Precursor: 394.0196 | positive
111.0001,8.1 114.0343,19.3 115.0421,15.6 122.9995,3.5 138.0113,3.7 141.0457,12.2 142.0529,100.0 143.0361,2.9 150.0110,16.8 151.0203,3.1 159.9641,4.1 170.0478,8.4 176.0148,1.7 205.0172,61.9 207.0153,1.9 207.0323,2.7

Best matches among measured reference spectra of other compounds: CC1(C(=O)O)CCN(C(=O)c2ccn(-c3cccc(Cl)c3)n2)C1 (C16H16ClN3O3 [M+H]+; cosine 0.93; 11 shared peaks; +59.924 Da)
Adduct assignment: [M+H]+
Deduce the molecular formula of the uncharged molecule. C15H12ClN5O2S2
State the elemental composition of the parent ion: C15H13ClN5O2S2+
Inferred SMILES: CCSc1nnc(NC(=O)c2nn(-c3cccc(Cl)c3)ccc2=O)s1
MS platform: Bruker timsTOF Pro 2
Which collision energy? 60 eV
CCS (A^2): 192.9
